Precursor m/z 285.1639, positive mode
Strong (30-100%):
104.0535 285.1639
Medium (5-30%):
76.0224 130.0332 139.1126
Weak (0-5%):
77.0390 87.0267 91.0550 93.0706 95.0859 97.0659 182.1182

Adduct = [M+H]+
Neutral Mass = 284.1558
Candidate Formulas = C11H25FN2O3S (-1.3 ppm), C14H24N2O2S (+2.7 ppm), C11H22F2N2O4 (+6.5 ppm); 18 CHNOPSFCl formulas within 10 ppm
Formula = C14H24N2O2S
Fragments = 139.1126 C9H15O+, 130.0332 C5H8NOS+, 104.0535 C4H10NS+, 76.0224 C2H6NS+
Smiles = CC1(C)C(NC(=O)N2CCSCC2)C2CCCOC21
Instrument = Bruker timsTOF Pro 2
Collision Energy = stepped 20/40/60 eV
Ccs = 165.8
